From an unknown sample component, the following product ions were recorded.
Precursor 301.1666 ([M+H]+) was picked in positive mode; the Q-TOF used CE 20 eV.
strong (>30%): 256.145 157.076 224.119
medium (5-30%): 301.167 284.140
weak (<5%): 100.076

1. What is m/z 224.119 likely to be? C14H14N3+
2. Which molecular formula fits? C16H20N4O2
3. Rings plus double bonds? 9
4. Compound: (2S,4S)-4-methoxy-1-[(1-phenyl-1H-imidazol-2-yl)methyl]pyrrolidine-2-carboxamide
5. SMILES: COC1CC(C(N)=O)N(Cc2nccn2-c2ccccc2)C1
